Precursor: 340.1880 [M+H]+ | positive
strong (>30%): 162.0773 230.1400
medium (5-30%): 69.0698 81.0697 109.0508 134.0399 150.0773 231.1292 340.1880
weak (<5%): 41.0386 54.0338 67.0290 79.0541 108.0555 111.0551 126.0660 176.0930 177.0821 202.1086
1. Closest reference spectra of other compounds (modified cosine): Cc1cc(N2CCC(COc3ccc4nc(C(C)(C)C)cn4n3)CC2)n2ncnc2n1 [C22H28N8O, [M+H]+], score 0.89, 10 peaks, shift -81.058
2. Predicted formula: C17H21N7O
3. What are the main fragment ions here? 230.1400 C12H16N5+, 162.0773 C7H8N5+, 150.0773 C6H8N5+
4. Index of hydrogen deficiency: 11
5. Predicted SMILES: Cc1cc(OCC2CCN(c3cc(C)nc4ncnn34)CC2)ncn1
6. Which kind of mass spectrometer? Orbitrap ID-X, MSn scans merged into one pseudo-MS2
7. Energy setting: merged NCE 20/30/40/60
